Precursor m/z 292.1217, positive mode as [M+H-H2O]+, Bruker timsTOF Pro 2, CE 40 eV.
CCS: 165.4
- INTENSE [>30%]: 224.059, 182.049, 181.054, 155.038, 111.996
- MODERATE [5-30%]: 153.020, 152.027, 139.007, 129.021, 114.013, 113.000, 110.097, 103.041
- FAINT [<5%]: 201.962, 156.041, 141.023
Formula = C15H20ClN3O2
Fragments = 224.059 C10H11ClN3O+; 182.049 C8H9ClN3+; 181.054 C9H10ClN2+; 155.038 C7H8ClN2+; 152.027 C8H7ClN+; 114.013 C5H5ClN+; 111.996 C5H3ClN+; 110.097 C7H12N+
Name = 1-[4-(3-chloropyridin-2-yl)piperazin-1-yl]-2-cyclopropyl-2-hydroxypropan-1-one
Smiles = CC(O)(C(=O)N1CCN(c2ncccc2Cl)CC1)C1CC1
